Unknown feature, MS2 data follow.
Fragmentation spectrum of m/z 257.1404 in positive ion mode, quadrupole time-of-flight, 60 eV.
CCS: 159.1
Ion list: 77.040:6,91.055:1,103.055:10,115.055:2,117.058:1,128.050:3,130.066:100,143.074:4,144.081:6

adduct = [M+H]+
neutral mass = 256.1324
precursor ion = C14H17N4O+
fragments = 144.081 C10H10N+; 143.074 C10H9N+; 130.066 C9H8N+; 103.055 C8H7+; 77.040 C6H5+
diagnostic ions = 77.040 = phenyl
formula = C14H16N4O
rdbe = 9
groups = aniline nitrogen; benzene ring
smiles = c1(CN2CC3(CCC3)c3ccccc32)nc(=O)[nH][nH]1
